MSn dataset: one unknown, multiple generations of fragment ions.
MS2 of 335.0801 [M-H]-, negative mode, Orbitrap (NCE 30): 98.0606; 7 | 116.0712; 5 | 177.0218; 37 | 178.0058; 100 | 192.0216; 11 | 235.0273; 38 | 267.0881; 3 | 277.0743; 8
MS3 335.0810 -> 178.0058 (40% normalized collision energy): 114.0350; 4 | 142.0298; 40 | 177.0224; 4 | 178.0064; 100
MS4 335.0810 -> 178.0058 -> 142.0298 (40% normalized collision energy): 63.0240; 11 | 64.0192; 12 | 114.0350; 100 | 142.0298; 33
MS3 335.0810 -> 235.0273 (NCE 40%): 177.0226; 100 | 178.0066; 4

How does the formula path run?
C16H16ClN2O4- -(C7H11NO3)-> C9H5ClNO- -(ClH)-> C9H4NO-
C16H16ClN2O4- -(C5H8O2)-> C11H8ClN2O2-
formula: C16H17ClN2O4
smiles: O=C(O)CCCCNC(=O)COc1ccc(Cl)c2cccnc12
